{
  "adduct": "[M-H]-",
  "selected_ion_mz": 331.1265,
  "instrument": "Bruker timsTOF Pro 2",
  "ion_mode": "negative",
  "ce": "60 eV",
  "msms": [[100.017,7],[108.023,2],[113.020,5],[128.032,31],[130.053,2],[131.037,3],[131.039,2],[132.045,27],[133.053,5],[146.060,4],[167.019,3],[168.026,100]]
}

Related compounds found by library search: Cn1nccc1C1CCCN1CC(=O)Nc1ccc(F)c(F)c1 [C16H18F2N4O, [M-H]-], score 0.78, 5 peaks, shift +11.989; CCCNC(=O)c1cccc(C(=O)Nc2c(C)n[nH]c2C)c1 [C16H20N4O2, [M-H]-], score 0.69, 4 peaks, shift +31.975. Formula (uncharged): C18H18F2N2O2. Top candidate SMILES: COc1cccc2c1N(CC(=O)Nc1cc(F)cc(F)c1)CCC2.
